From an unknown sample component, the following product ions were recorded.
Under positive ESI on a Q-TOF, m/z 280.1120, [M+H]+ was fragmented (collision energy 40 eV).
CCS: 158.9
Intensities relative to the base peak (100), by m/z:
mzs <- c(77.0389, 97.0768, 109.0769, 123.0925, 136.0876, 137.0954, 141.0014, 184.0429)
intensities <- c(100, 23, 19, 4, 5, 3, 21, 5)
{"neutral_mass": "279.1041", "precursor_ion": "C13H18N3O2S+", "fragments": "141.0014 C6H5O2S+; 97.0768 C5H9N2+; 77.0389 C6H5+", "diagnostic_ions": "77.0389 = phenyl", "formula": "C13H17N3O2S", "rdbe": "7", "groups": "sulfonamide; benzene ring; pyrazole", "smiles": "Cc1cc(C)n(CCNS(=O)(=O)c2ccccc2)n1"}
